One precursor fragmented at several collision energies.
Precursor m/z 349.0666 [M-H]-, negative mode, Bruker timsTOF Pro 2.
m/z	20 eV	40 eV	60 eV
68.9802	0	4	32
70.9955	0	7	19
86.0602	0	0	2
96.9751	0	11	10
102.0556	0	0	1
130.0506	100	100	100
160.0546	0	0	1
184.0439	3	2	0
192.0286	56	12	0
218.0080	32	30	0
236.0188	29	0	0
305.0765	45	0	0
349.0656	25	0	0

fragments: 305.0765 C15H14FN2O2S-; 218.0080 C11H5FNOS-; 192.0286 C10H7FNS-; 130.0506 C5H8NO3-; 68.9802 C3HS-
formula: C16H15FN2O4S
smiles: N1(C(=O)Cc2csc(-c3cccc(F)c3)n2)CCOCC1C(=O)O
name: 4-{2-[2-(3-fluorophenyl)-1,3-thiazol-4-yl]acetyl}morpholine-3-carboxylic acid
